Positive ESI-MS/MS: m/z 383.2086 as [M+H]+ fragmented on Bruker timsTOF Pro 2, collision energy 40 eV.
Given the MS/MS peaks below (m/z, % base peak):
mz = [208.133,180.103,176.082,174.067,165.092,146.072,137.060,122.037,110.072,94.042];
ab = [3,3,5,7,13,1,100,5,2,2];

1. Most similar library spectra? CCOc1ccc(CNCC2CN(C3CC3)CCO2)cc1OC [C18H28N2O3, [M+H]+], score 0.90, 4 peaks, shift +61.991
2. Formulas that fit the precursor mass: C14H26N10OS (+0.4 ppm), C21H26N4O3 (+2.2 ppm), C18H28ClFN6 (-9.1 ppm), C21H31FO3S (+9.2 ppm); 62 CHNOPSFCl formulas within 10 ppm
3. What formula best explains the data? C21H26N4O3
4. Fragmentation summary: 208.133 C12H18NO2+; 176.082 C9H10N3O+; 174.067 C9H8N3O+; 165.092 C10H13O2+; 137.060 C8H9O2+
5. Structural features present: amide, methoxy, benzene ring, pyrazole, pyrimidine
6. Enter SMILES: CCOc1ccc(CN(CC)C(=O)c2cnc3cc(C)nn3c2C)cc1OC
